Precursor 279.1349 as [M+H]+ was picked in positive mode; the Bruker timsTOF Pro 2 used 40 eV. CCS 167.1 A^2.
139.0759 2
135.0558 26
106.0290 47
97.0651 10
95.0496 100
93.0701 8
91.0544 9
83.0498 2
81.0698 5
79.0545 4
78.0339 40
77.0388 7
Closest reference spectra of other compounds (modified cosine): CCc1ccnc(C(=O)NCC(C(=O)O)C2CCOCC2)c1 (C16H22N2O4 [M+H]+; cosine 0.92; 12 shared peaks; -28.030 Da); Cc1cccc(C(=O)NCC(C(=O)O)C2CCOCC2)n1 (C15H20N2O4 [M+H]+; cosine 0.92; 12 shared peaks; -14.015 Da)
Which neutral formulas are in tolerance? C13H23ClO4 (-3.1 ppm), C14H18N2O4 (+3.5 ppm), C9H19ClN6O2 (+6.6 ppm), C15H19FN2S (+8.4 ppm), C11H22N2O4S (-8.6 ppm); 20 CHNOPSFCl formulas within 10 ppm
Formula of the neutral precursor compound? C14H18N2O4
2D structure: O=C(NCC(C(=O)O)C1CCOCC1)c1ccccn1
Which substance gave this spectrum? 2-(oxan-4-yl)-3-[(pyridin-2-yl)formamido]propanoic acid
